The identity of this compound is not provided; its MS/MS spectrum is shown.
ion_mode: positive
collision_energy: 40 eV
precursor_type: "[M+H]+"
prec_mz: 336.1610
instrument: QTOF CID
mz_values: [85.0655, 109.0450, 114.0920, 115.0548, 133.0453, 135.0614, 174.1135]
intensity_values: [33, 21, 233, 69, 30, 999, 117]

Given [M+H]+, one obtains M = 336.1610 - 1.0073 = 335.1537 Da.
10 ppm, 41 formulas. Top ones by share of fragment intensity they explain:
C18H22FNO4 +1.3 ppm, 100%
C12H23FN5O3P +4.4 ppm, 93%
C11H19F2N7O3 +5.9 ppm, 93%
Formula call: C18H22FNO4 | +1.3 ppm | RDBE 8
Consistent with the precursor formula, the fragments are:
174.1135 C8H16NO3+, loss of C10H7FO
135.0614 C9H8F+, loss of C9H15NO4
114.0920 C6H12NO+, loss of C12H11FO3
85.0655 C5H9O+, loss of C13H14FNO3
Structural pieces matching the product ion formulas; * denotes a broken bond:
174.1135 *N(CCC(=O)O)CC1CCCO1
135.0614 *C1CCc2cc(F)ccc21
114.0920 *CN(*)CC1CCCO1
85.0655 *CC1CCCO1
Best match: 3-[1-(5-fluoro-2,3-dihydro-1H-inden-1-yl)-N-[(oxolan-2-yl)methyl]formamido]propanoic acid (C18H22FNO4), SMILES O=C(O)CCN(CC1CCCO1)C(=O)C1CCc2cc(F)ccc21
